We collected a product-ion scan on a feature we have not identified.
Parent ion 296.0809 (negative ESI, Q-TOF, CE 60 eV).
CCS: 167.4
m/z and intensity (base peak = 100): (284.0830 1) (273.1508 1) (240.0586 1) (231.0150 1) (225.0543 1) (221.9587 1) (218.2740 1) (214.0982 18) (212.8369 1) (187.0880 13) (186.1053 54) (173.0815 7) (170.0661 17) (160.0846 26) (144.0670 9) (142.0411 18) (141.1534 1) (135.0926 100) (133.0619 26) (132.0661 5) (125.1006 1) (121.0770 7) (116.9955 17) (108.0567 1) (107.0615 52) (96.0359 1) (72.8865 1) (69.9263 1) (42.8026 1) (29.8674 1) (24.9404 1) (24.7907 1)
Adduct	[M-H]-
Formula	C13H16ClN3O3
Groups	carboxylic acid; amide; pyrrolidine; pyrimidine; aryl chloride
Smiles	C(=O)(O)C1CCCN1C(=O)c1nc(C(C)C)ncc1Cl
